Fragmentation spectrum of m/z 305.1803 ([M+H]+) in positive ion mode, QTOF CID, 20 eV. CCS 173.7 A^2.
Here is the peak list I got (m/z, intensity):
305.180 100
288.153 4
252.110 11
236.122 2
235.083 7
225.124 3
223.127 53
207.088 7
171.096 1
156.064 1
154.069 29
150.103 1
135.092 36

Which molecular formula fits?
C16H24N4S
Any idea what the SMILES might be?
Cn1cc(C2CCCN2Cc2csc(C(C)(C)C)n2)cn1
